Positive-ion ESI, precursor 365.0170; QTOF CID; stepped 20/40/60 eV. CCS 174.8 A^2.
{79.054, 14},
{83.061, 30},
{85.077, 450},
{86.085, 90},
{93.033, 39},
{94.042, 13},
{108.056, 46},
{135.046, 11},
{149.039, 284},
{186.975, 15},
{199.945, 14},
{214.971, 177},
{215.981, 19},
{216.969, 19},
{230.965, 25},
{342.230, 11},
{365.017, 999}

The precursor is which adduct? [M+H]+
Neutral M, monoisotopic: 364.0092
Which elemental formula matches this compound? C12H17BrN2O4S
Precursor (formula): C12H18BrN2O4S+
Peak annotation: 214.971 C8H8BrO2+, 108.056 C7H8O+, 86.085 C4H10N2+, 85.077 C4H9N2+
Precursor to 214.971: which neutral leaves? C4H10N2O2S
Groups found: methoxy; secondary amine; sulfonamide; benzene ring; piperazine; aryl bromide
SMILES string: COc1cc(Br)c(S(=O)(=O)N2CCNCC2)cc1OC
What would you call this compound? 1-(2-bromo-4,5-dimethoxybenzenesulfonyl)piperazine
